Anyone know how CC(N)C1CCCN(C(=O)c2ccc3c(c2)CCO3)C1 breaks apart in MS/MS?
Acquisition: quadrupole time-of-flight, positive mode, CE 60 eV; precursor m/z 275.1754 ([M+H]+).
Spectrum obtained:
+++ 30-100%: 147.0450 [C9H7O2+]; 119.0500 [C8H7O+]; 91.0548 [C7H7+]
Ion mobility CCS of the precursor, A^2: 167.1
